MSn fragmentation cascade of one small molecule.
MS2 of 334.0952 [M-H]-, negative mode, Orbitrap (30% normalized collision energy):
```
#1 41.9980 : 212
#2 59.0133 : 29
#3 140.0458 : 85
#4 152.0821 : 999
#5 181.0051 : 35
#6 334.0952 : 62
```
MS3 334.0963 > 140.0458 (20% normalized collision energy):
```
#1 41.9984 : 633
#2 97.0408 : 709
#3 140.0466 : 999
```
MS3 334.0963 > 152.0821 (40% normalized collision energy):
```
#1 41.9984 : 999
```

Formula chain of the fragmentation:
C16H17ClN3O3- -(C9H7ClO2)-> C7H10N3O-
Formula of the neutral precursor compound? C16H18ClN3O3
Identify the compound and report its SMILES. Cc1nn(C)c(C)c1C(=O)NC(CC(=O)O)c1cccc(Cl)c1
